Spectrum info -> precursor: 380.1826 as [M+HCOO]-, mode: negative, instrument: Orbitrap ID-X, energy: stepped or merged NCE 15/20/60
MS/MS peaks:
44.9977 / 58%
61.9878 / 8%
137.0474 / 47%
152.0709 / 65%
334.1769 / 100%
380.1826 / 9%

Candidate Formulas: C17H25N3O4 (-0.3 ppm), C10H25N9O2S (-2.4 ppm), C10H22FN9O3 (+4.3 ppm); 14 CHNOPSFCl formulas within 5 ppm
Formula: C17H25N3O4
Fragments: 334.1769 C17H24N3O4-, 152.0709 C8H10NO2-, 137.0474 C7H7NO2-
Neutral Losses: CH2O2 (formic acid from the adduct) to 334.1769
Smiles: COc1cc(NC(=O)NC2CN(C3CCOCC3)C2)cc(OC)c1
